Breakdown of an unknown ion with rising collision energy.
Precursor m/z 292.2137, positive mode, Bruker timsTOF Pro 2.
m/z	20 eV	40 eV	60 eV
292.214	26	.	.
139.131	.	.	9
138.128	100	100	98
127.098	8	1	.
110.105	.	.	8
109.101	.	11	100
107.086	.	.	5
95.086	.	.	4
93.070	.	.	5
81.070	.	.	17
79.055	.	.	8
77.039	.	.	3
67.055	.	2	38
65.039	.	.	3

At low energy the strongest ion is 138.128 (C9H16N+), but at high energy 109.101 (C8H13+) outgrows it.
1. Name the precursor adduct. [M+H]+
2. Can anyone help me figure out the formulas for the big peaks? 138.128 C9H16N+, 109.101 C8H13+, 81.070 C6H9+, 67.055 C5H7+
3. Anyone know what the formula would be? C15H25N5O
4. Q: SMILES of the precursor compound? CN(Cc1cn(C)nn1)C(=O)C1NCCC2CCCCC21
